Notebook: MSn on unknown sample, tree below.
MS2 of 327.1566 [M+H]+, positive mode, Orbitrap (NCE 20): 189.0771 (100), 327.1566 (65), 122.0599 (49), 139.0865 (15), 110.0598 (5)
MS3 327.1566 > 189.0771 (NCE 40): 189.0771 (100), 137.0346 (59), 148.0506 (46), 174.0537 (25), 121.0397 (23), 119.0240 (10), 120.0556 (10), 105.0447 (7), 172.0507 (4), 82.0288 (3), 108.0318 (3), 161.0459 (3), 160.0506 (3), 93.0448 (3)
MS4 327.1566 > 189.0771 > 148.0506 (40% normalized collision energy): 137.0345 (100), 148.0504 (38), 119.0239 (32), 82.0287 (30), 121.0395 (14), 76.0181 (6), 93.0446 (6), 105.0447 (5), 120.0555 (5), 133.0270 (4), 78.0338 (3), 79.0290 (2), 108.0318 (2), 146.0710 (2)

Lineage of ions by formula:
C16H19N6O2+ -(C7H10N2O)-> C9H9N4O+ -(C2H3N)-> C7H6N3O+
formula	C16H18N6O2
smiles	COc1ncccc1CNC(=O)Nc1cnc2c(c1)c(C)nn2C
